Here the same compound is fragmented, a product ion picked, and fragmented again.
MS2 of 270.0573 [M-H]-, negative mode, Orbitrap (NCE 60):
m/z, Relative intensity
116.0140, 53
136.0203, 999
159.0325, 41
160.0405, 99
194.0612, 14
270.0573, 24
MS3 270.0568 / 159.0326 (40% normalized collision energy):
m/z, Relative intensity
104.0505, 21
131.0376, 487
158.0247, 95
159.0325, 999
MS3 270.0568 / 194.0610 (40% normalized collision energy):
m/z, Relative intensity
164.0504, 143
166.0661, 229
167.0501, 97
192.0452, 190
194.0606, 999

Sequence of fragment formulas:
C15H9FNO3-, minus C6H4FO gives C9H5NO2-
1. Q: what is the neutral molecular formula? C15H10FNO3
2. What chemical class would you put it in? Organoheterocyclic compounds > Azoles > Oxazoles
3. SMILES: C=Cc1cc(O)cc2nc(-c3ccc(O)c(F)c3)oc12
4. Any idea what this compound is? Prinaberel
